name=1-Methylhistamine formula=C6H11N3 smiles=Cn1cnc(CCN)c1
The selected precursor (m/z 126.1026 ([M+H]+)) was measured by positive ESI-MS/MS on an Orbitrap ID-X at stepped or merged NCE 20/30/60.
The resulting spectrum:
low [0-5%]	81.045 [C4H5N2+]
mid [5-30%]	41.039	42.034 [C2H4N+]	67.041	68.049	97.076 [C5H9N2+]	126.102 [C6H12N3+]
high [30-100%]	109.076 [C6H9N2+]
